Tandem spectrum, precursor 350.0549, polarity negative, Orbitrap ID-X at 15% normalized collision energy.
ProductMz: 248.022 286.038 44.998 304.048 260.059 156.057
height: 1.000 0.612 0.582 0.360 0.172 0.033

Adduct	[M+HCOO]-
Neutral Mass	305.0567
Formula	C14H12ClN3O3
Fragments	304.048 C14H11ClN3O3-; 286.038 C14H9ClN3O2-; 260.059 C13H11ClN3O-; 248.022 C11H7ClN3O2-
Neutral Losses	CH2O2 (formic acid from the adduct) to 304.048
Smiles	N12CCC(O)C1C(=O)N(c1ccc(C#N)c(Cl)c1C)C2=O
